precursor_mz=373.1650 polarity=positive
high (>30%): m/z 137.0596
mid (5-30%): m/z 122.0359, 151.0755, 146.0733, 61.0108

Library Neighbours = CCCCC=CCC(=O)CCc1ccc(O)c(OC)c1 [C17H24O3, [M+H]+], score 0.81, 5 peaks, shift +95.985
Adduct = [M+H]+
Neutral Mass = 372.1573
Formula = C21H24O6
Precursor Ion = C21H25O6+
Fragments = 151.0755 C9H11O2+; 146.0733 C10H10O+; 137.0596 C8H9O2+; 122.0359 C7H6O2+
Class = Furanoid lignans / Tetrahydrofuran lignans
Np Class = Shikimates and Phenylpropanoids > Lignans
Smiles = COc1cc(CC2C(=O)OCC2Cc2ccc(OC)c(OC)c2)ccc1O
Name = Arctigenin
Instrument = Orbitrap ID-X
Collision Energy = NCE 60%
